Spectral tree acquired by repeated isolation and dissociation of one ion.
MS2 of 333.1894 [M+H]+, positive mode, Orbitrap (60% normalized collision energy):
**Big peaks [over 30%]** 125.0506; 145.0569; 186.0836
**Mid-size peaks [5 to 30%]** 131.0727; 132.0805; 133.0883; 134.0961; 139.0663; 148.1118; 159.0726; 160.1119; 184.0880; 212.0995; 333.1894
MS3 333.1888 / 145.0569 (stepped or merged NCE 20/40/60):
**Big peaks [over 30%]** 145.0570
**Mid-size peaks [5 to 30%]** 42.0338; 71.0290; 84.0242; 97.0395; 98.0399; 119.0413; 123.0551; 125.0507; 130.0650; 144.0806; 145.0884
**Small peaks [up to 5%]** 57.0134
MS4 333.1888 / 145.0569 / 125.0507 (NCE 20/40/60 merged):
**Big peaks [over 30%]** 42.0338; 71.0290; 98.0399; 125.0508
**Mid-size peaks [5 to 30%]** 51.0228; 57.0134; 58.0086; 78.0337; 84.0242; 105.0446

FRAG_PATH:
C18H23F2N4+, minus C12H16N2 gives C6H7F2N2+, minus FH gives C6H6FN2+
Which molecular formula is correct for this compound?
C18H22F2N4
Propose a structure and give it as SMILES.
c1ccc(N2CCN(c3cc(C(F)F)nc(C)n3)CC2)c(C)c1C
